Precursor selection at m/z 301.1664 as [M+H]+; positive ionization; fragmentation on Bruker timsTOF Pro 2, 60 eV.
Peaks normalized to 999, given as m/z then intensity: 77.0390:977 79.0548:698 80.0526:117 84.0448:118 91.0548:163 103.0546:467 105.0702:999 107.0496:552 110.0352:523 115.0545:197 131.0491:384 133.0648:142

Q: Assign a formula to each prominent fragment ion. 105.0702 C8H9+, 79.0548 C6H7+, 77.0390 C6H5+
What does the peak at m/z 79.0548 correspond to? C6H7+
Proposed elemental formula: C16H20N4O2
Structure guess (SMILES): n1nn(C(C)C)c(C)c1C(=O)NCC1Cc2ccccc2O1
Which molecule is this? N-[(2,3-dihydro-1-benzofuran-2-yl)methyl]-5-methyl-1-(propan-2-yl)-1H-1,2,3-triazole-4-carboxamide
